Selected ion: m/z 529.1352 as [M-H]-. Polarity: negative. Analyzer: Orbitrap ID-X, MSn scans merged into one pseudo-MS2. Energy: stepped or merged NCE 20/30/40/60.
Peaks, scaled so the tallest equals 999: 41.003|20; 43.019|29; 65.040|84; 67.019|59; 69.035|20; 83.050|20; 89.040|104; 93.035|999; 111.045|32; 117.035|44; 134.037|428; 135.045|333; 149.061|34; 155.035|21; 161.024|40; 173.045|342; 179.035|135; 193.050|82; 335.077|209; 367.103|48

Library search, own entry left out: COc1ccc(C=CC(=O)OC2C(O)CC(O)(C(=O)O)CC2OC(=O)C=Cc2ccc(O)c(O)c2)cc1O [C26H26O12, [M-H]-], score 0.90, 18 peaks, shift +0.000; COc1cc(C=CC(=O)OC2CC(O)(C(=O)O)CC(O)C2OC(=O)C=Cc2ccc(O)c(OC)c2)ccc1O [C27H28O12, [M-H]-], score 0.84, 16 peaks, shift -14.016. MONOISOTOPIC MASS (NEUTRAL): 530.1424. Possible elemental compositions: C26H26O12 (+0.1 ppm), C30H24ClF5O (-2.1 ppm), C30H24ClFN2O4 (+3.0 ppm), C25H25Cl2FN6O2 (+4.7 ppm), C18H33Cl2N6O4PS (+4.9 ppm); 301 CHNOPSFCl formulas within 5 ppm. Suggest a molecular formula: C26H26O12. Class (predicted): Organic oxygen compounds > Organooxygen compounds. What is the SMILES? c1(OC)cc(C=CC(=O)OC2CC(O)(C(=O)O)CC(O)C2OC(=O)C=Cc2ccc(O)c(O)c2)ccc1O. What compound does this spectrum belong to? 4-Caffeoyl-5-feruloylquinic acid.
